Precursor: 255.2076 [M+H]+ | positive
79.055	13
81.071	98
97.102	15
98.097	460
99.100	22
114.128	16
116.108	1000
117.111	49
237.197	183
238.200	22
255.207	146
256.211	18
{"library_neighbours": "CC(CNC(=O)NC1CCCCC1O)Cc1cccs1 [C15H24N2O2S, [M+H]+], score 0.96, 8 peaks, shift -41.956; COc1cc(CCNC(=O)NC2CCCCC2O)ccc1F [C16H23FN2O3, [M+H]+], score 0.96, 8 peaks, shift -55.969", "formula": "C14H26N2O2", "fragments": "237.197 C14H25N2O+, 116.108 C6H14NO+, 98.097 C6H12N+, 81.071 C6H9+", "neutral_losses": "H2O (water) to 237.197", "smiles": "CC1CCC(NC(=O)NCC2CCCC2O)CC1", "instrument": "Bruker timsTOF Pro 2", "collision_energy": "20 eV", "ccs": "166.5"}
